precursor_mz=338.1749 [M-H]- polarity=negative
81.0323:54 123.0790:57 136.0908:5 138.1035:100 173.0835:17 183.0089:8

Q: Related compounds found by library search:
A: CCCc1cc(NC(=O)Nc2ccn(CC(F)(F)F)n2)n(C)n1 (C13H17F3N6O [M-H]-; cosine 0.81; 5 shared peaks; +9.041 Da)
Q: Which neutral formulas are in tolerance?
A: C16H26ClN5O (-1.2 ppm), C17H21N7O (+4.2 ppm), C9H22F5N7O (+4.6 ppm); 31 CHNOPSFCl formulas within 10 ppm
Q: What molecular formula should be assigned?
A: C17H21N7O
Q: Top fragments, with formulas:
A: 173.0835 C9H9N4-, 138.1035 C7H12N3-
Q: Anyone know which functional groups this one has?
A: urea; pyridine; pyrazole
Q: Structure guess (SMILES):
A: CCCc1cc(NC(=O)Nc2ccn(Cc3ccncc3)n2)n(C)n1
Q: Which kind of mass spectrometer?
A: Bruker timsTOF Pro 2
Q: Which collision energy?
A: 40 eV
Q: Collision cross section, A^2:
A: 220.1
